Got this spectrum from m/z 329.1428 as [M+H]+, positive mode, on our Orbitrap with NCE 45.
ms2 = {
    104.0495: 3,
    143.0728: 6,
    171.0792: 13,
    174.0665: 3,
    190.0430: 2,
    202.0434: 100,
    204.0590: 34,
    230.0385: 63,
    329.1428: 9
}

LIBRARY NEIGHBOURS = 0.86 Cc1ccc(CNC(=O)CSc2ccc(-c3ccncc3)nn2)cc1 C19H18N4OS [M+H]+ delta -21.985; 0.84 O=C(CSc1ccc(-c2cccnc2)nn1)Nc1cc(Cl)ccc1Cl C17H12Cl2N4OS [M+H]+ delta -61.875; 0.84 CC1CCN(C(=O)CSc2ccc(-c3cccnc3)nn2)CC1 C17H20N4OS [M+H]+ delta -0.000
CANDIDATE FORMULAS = C17H20N4OS (-0.8 ppm), C9H22ClFN8S (-1.7 ppm), C11H23Cl2FN6 (+3.0 ppm); 22 CHNOPSFCl formulas within 5 ppm
FORMULA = C17H20N4OS
FRAGMENTS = 230.0385 C11H8N3OS+, 204.0590 C10H10N3S+, 202.0434 C10H8N3S+
SMILES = O=C(CSc1ccc(-c2ccncc2)nn1)NC1CCCCC1
